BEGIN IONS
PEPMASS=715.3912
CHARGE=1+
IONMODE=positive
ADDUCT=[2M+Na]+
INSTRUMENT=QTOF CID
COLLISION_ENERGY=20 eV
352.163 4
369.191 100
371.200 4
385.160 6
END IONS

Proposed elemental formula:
C18H26N4O3
Write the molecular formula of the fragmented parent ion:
C36H52N8NaO6+
Annotated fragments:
369.191 C18H26N4NaO3+; 352.163 C18H23N3NaO3+
